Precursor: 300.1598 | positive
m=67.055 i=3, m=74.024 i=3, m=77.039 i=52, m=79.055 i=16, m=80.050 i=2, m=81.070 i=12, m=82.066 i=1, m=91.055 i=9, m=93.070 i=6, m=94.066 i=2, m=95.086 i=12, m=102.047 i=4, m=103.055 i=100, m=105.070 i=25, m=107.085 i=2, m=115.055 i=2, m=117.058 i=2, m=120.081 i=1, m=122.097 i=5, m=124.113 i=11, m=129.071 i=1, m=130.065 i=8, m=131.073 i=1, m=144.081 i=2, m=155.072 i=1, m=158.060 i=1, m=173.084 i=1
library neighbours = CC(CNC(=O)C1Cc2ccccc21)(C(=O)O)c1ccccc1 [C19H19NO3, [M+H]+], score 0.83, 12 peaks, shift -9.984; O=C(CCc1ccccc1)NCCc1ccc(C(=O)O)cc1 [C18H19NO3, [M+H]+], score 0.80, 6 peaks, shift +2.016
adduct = [M+H]+
neutral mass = 299.1521
formula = C18H21NO3
fragments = 105.070 C8H9+, 103.055 C8H7+, 77.039 C6H5+
diagnostic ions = 91.055 = benzyl/tropylium; 77.039 = phenyl
smiles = O=C(O)C1CC2CCCCC2N1C(=O)C1Cc2ccccc21
name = 1-{bicyclo[4.2.0]octa-1,3,5-triene-7-carbonyl}-octahydro-1H-indole-2-carboxylic acid
instrument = Bruker timsTOF Pro 2
collision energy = 60 eV
ccs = 169.9
